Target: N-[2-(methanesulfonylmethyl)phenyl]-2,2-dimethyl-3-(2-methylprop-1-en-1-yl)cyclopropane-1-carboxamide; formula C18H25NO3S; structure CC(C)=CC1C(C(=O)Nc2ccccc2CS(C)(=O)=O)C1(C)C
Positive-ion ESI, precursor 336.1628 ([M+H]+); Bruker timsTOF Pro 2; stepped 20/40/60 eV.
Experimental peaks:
strong (>30%): 81.0712 123.1178 132.0453 151.1126
medium (5-30%): 77.0398 79.0557 95.0866 106.0669 109.0660 109.1020 336.1639
weak (<5%): 93.0710
Collision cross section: 180.8
